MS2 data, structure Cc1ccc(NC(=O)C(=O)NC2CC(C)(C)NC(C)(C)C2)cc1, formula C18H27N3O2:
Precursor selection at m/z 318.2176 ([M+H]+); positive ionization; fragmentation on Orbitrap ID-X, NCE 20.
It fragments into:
M/Z,Abundance
318.2184,1.00
301.1913,0.04
245.1289,0.46
219.1135,0.04
140.1431,0.04
123.1168,0.36
84.0806,0.03
58.0651,0.49
